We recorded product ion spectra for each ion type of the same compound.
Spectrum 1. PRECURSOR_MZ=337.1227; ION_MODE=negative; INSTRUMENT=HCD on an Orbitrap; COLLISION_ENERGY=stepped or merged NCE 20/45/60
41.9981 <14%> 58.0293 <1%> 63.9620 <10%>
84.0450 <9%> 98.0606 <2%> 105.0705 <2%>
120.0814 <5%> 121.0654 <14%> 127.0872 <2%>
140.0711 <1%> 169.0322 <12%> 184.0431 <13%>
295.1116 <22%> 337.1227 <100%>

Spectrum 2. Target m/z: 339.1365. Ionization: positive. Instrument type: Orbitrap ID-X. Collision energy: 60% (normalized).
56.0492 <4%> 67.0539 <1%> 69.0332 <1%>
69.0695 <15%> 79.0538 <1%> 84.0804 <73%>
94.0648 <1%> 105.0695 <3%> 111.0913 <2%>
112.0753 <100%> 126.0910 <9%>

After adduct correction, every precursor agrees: 338.1300 from 337.1227 as [M-H]-; 338.1292 from 339.1365 as [M+H]+.
1. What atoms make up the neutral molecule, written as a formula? C16H22N2O4S
2. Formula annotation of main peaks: from the [M-H]- precursor, 295.1116 C14H19N2O3S-, 184.0431 C8H10NO2S-, 169.0322 C8H9O2S-, 63.9620 O2S-, 41.9981 CNO-
3. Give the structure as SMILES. CC(=O)N1CCCC(C(=O)NS(=O)(=O)c2ccc(C)c(C)c2)C1
